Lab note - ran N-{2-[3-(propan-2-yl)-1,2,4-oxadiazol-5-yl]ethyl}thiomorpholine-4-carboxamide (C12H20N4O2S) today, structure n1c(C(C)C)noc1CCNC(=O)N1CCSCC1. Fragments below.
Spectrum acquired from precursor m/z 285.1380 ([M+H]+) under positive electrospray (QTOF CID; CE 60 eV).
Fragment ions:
strong (>30%): 70.029 76.022 87.027 104.053 130.032
medium (5-30%): 74.006 85.012 102.002
Collision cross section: 168.3
